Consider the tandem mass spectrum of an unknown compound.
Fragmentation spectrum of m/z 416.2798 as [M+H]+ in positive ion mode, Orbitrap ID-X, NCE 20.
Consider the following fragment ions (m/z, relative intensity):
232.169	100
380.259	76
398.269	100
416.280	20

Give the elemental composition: C25H37NO4
What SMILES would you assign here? C(CCCNCC(O)c1ccc(O)c(CO)c1)CCOCCCCc1ccccc1
Assigned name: salmeterol
